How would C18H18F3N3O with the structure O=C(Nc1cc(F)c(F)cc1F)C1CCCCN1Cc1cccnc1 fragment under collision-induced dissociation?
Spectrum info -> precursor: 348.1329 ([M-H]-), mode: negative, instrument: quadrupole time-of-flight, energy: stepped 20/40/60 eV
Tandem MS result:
92.0513 (53), 99.0045 (2), 106.0103 (4, C6HFN-), 126.9996 (9), 143.0190 (7), 146.0220 (16, C6H3F3N-), 153.0253 (2), 235.0675 (10), 235.0739 (2), 328.1282 (53, C18H16F2N3O-), 348.1338 (100, C18H17F3N3O-)
CCS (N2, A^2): 180.6
